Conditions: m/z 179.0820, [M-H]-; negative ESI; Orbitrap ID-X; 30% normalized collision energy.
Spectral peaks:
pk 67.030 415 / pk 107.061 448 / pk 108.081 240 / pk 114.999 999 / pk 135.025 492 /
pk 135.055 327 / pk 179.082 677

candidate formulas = C4H13ClN6 (+1.4 ppm), C9H12N2O2 (-3.3 ppm)
formula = C9H12N2O2
precursor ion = C9H11N2O2-
smiles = CC(C(=O)O)n1ccc(C2CC2)n1
name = 2-(3-cyclopropyl-1H-pyrazol-1-yl)propanoic acid
